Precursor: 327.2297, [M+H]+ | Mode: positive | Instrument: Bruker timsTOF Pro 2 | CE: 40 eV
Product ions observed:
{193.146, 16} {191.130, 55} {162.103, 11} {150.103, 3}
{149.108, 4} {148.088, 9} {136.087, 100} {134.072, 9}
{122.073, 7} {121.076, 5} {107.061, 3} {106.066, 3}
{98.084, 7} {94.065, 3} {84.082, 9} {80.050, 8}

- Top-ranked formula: C18H26N6
- Please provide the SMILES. CC(c1ccncc1)N(C)Cc1cnc(N2CCN(C)CC2)nc1
